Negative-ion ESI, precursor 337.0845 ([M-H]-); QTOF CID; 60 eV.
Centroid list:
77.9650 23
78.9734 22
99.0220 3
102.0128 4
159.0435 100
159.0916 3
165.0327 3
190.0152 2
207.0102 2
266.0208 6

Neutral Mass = 338.0912
Precursor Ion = C13H16F3N2O3S-
Fragments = 159.0435 C8H6F3-; 78.9734 HNO2S-; 77.9650 NO2S-
Formula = C13H17F3N2O3S
Rdbe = 5
Groups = sulfonamide, benzene ring, morpholine, trifluoromethyl
Name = N-{2-[2-(trifluoromethyl)phenyl]ethyl}morpholine-4-sulfonamide
Smiles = O=S(=O)(NCCc1ccccc1C(F)(F)F)N1CCOCC1
